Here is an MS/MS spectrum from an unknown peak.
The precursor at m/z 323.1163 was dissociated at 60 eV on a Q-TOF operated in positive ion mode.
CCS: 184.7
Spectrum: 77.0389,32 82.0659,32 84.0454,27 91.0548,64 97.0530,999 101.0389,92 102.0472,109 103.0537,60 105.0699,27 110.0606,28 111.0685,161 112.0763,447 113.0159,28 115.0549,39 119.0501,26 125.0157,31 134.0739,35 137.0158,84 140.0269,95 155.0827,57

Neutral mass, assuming [M+H]+: 323.1163 - 1.0073 = 322.1090 Da.
58 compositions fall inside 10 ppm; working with C16H19ClN2O3 (+1.9 ppm; RDBE 8).
Fragments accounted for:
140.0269 C7H7ClN+, loss of C9H13NO3
112.0763 C6H10NO+, loss of C10H10ClNO2
111.0685 C6H9NO+, loss of C10H11ClNO2
102.0472 C8H6+, loss of C8H14ClN2O3
97.0530 C5H7NO+, loss of C11H13ClNO2
Give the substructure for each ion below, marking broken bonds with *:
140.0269 *NC(*)c1cccc(Cl)c1
112.0763 *c1oc(CC)nc1C
111.0685 *c1oc(CC)nc1C
Everything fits CCc1nc(C)c(C(=O)NC(COC)c2cccc(Cl)c2)o1, a C16H19ClN2O3 molecule.
